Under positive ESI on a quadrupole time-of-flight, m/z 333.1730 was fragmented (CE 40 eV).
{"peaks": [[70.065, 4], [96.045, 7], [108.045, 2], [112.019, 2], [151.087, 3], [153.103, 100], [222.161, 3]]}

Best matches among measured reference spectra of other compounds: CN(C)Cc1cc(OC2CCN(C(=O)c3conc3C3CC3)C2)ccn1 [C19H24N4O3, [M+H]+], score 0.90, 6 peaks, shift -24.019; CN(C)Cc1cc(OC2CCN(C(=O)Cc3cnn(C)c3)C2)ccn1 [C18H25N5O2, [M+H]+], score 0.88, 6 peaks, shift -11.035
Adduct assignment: [M+H]+
Suggest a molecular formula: C17H21FN4O2
Sum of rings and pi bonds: 9
Substructure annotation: amide, tertiary amine, pyridine, pyrrolidine, aryl fluoride
Suggested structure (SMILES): CN(C)Cc1cc(OC2CCN(C(=O)c3cc(F)c[nH]3)C2)ccn1
Common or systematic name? [(4-{[1-(4-fluoro-1H-pyrrole-2-carbonyl)pyrrolidin-3-yl]oxy}pyridin-2-yl)methyl]dimethylamine
